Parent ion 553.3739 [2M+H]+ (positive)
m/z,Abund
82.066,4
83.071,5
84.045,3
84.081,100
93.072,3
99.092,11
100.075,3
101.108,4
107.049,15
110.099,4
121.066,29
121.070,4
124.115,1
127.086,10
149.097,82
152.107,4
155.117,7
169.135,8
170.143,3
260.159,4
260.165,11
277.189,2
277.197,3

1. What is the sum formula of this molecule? C16H24N2O2
2. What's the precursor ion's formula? C32H49N4O4+
3. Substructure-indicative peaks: 84.081 = tetrahydropyridinium (piperidine type)
4. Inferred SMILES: CCC(Oc1ccccc1C)C(=O)N1CCCC(N)C1
5. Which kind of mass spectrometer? Bruker timsTOF Pro 2
6. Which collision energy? 60 eV
7. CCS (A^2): 229.3
